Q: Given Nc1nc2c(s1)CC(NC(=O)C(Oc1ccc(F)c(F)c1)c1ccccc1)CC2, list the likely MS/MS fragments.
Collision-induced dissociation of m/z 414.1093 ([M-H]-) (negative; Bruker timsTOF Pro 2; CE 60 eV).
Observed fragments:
93.015:11[C6H2F-] 113.021:50[C6H3F2-] 128.031:3 129.016:100[C6H3F2O-] 154.047:18[C8H6F2N-]
Ion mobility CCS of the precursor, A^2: 198.2
